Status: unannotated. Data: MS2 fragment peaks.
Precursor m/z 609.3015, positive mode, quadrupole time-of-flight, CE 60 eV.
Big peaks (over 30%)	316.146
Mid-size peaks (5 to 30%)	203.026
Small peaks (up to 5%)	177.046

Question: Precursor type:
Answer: [2M+Na]+
Question: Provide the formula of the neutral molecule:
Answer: C15H23N3OS
Question: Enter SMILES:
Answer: CCCC1(CNC(=O)NC(c2nccs2)C2CC2)CC1
